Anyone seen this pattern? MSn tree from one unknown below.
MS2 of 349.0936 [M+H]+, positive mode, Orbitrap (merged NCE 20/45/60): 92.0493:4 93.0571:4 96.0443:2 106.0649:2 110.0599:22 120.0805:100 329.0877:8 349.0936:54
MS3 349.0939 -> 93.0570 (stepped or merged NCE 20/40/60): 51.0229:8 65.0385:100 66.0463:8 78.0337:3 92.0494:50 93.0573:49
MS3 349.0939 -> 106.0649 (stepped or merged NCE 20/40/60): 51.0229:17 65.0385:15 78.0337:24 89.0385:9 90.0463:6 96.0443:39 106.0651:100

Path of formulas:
C13H16F3N4O2S+ -(C6H8F3N3O2S)-> C7H8N+
Which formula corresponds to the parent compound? C13H15F3N4O2S
Assigned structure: Cn1nc(C(F)(F)F)cc1S(=O)(=O)NCCCc1ccccn1
